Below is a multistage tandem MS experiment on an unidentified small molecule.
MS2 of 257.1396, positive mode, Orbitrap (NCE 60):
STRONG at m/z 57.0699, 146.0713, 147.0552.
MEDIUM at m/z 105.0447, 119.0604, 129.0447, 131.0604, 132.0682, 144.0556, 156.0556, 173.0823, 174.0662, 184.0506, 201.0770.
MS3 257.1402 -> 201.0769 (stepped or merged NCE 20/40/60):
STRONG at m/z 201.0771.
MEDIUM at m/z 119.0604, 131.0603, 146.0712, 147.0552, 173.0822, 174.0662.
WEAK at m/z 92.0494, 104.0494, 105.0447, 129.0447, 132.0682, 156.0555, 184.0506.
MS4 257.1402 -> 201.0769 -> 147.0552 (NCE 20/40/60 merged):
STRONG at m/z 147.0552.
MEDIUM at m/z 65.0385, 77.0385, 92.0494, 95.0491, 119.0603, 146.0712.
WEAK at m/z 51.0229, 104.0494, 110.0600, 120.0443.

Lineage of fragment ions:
C14H17N4O+ -(C4H8)-> C10H9N4O+ -(C2H2N2)-> C8H7N2O+
{"adduct": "[M+H]+", "formula": "C14H16N4O", "name": "4-(1-tert-butyl-1H-pyrazol-4-yl)-2,3-dihydro-1H-1,3-benzodiazol-2-one", "smiles": "CC(C)(C)n1cc(-c2cccc3[nH]c(=O)[nH]c23)cn1"}
